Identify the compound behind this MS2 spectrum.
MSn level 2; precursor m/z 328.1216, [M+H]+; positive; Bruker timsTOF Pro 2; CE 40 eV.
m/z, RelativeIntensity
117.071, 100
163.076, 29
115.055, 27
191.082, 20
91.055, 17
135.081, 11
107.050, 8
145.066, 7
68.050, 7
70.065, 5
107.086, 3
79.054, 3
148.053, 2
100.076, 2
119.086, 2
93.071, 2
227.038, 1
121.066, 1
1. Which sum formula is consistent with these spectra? C15H21NO5S
2. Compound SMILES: COC1CCN(S(=O)(=O)c2ccc(C(C)(C)C(=O)O)cc2)C1
